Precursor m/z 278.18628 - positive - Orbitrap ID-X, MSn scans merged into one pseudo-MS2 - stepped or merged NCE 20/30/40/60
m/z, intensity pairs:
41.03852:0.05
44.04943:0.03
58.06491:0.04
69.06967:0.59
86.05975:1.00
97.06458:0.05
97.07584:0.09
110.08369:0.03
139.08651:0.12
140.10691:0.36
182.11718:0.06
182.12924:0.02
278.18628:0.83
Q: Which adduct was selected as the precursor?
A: [M+H]+
Q: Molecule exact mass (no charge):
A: 277.1790
Q: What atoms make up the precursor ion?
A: C15H24N3O2+
Q: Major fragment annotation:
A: 182.11718 C10H16NO2+, 140.10691 C8H14NO+, 139.08651 C7H11N2O+, 97.07584 C5H9N2+, 97.06458 C6H9O+, 86.05975 C4H8NO+, 69.06967 C5H9+, 41.03852 C3H5+
Q: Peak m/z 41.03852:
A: C3H5+
Q: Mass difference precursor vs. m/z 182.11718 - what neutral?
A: C5H8N2
Q: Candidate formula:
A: C15H23N3O2
Q: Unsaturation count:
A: 6
Q: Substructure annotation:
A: amide, morpholine, pyrazole
Q: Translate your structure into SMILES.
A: Cc1n[nH]c(C)c1C1COCCN1C(=O)C1CCCC1
